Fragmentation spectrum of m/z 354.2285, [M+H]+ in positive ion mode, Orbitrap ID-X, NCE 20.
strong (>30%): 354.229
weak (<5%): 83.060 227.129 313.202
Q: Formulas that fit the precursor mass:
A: C16H32FNO6 (-0.4 ppm), C20H27N5O (-1.0 ppm), C15H27F4N5 (+2.7 ppm); 10 CHNOPSFCl formulas within 5 ppm
Q: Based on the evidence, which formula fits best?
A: C20H27N5O
Q: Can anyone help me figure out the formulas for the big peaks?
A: 227.129 C13H15N4+
Q: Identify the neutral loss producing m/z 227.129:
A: C7H13NO
Q: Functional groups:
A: amide; tertiary amine; benzene ring; piperidine
Q: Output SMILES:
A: CC1CCCCN1C(=O)CN1CCn2c(Cc3ccccc3)nnc2C1
